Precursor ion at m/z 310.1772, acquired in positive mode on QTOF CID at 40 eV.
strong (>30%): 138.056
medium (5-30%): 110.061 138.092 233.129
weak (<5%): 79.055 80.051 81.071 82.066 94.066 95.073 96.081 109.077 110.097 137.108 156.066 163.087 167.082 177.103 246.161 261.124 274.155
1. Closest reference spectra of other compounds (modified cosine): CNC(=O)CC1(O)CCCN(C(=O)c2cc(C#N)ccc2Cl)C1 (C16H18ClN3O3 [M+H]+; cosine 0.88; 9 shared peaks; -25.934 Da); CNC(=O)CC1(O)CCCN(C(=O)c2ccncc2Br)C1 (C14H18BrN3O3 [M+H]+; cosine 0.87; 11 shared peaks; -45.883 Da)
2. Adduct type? [M+H]+
3. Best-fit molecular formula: C15H23N3O4
4. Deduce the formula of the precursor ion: C15H24N3O4+
5. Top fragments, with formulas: 233.129 C13H17N2O2+, 138.092 C8H12NO+, 138.056 C7H8NO2+, 110.061 C6H8NO+, 81.071 C6H9+
6. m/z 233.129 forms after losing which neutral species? C2H7NO2
7. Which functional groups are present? amide, alcohol, piperidine
8. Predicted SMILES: CCCc1nc(C(=O)N2CCCC(O)(CC(=O)NC)C2)co1
